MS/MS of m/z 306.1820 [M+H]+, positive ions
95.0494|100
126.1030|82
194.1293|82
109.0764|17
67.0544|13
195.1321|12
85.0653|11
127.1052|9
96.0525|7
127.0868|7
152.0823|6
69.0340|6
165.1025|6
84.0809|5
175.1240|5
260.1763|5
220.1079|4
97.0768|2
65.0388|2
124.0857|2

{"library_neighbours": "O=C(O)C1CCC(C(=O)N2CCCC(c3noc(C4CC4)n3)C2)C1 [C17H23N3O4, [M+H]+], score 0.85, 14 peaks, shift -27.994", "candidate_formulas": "C16H23N3O3 (+2.6 ppm), C16H23F4N (-6.4 ppm), C16H26ClF2N (+8.3 ppm), C13H27N3O3S (-8.5 ppm); 15 CHNOPSFCl formulas within 10 ppm", "formula": "C16H23N3O3", "diagnostic_ions": "84.0809 = tetrahydropyridinium (piperidine type)", "groups": "amide; alcohol; piperidine", "name": "1-[3-(5-cyclopropyl-1,2,4-oxadiazol-3-yl)piperidine-1-carbonyl]cyclopentan-1-ol", "smiles": "O=C(N1CCCC(c2noc(C3CC3)n2)C1)C1(O)CCCC1", "instrument": "Bruker timsTOF Pro 2", "collision_energy": "40 eV", "ccs": "169.4"}
